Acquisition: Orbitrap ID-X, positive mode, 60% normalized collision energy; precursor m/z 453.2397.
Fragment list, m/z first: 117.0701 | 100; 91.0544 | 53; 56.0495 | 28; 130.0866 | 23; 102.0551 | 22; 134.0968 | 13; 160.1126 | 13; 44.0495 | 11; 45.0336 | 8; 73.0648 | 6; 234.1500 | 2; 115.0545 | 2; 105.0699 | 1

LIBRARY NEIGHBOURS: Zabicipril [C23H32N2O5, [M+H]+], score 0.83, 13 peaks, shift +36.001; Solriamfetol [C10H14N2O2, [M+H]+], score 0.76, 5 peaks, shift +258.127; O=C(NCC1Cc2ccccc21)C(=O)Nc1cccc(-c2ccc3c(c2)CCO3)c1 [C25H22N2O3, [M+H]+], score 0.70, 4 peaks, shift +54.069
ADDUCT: [M+H]+
CANDIDATE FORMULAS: C29H31F3O (-0.6 ppm), C26H32N2O5 (+2.9 ppm), C22H36F3O4P (+4.6 ppm); 69 CHNOPSFCl formulas within 5 ppm
FORMULA: C26H32N2O5
DIAGNOSTIC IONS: 91.0544 = benzyl/tropylium
CLASS: Peptidomimetics / Peptoid-peptide hybrids
GROUPS: carboxylic acid; ester; amide; secondary amine; benzene ring
NAME: Delapril
SMILES: CCOC(=O)C(CCc1ccccc1)NC(C)C(=O)N(CC(=O)O)C1Cc2ccccc2C1
